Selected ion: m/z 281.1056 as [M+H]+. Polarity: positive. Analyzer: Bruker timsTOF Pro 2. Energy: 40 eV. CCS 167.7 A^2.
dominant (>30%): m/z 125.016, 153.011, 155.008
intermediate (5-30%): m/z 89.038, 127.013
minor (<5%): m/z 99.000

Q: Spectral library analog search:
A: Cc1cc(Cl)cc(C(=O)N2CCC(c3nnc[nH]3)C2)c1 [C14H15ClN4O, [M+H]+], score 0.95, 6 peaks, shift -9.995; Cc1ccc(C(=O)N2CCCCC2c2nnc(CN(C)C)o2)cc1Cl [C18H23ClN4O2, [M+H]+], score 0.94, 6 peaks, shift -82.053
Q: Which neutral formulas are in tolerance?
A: C14H17ClN2O2 (+1.7 ppm), C20H12N2 (-6.2 ppm), C8H17F4N2O2P (+6.9 ppm); 31 CHNOPSFCl formulas within 10 ppm
Q: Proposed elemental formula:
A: C14H17ClN2O2
Q: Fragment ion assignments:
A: 153.011 C8H6ClO+; 125.016 C7H6Cl+; 89.038 C7H5+
Q: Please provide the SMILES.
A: Cc1c(Cl)cccc1C(=O)NCC1CCCC(=O)N1
